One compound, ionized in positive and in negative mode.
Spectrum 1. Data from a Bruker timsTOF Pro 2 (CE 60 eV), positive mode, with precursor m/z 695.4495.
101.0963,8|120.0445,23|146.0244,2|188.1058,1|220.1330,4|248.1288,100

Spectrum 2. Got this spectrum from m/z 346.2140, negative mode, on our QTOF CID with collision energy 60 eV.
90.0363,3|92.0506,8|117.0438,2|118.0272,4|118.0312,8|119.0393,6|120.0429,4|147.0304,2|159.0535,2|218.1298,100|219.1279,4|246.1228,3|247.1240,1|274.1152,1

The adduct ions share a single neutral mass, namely 347.2211 from 695.4495 as [2M+H]+; 347.2213 from 346.2140 as [M-H]-.
FORMULA: C19H29N3O3
FRAGMENTS: from the [M-H]- precursor, 219.1279 C13H17NO2-, 119.0393 C7H5NO-, 118.0312 C7H4NO-, 92.0506 C6H6N-
SMILES: CCC(C)C(OC)C(=O)Nc1ccc(C(=O)N2CCN(C)CC2)cc1
NAME: 2-methoxy-3-methyl-N-[4-(4-methylpiperazine-1-carbonyl)phenyl]pentanamide
